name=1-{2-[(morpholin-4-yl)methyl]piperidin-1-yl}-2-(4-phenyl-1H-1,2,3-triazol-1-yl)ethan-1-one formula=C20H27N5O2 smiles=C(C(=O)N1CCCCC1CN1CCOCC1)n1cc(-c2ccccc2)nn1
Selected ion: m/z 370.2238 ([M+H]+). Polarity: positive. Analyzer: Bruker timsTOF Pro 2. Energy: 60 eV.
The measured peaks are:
# 30-100%
82.0654 [C5H8N+],97.0889 [C6H11N+],100.0761 [C5H10NO+],126.0918 [C7H12NO+]
# 5-30%
84.0814 [C5H10N+],91.0546 [C7H7+],96.0813 [C6H10N+],98.0974 [C6H12N+],130.0660,138.0918 [C8H12NO+],139.0991 [C6H11N4+],225.1605 [C12H21N2O2+]
CCS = 189.6
